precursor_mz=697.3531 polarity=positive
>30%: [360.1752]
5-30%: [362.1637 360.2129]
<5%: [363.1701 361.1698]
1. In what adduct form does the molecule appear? [2M+Na]+
2. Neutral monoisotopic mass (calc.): 337.1824
3. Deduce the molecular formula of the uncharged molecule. C17H27N3O2S
4. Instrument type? Bruker timsTOF Pro 2
5. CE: stepped 20/40/60 eV
6. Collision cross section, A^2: 276.6
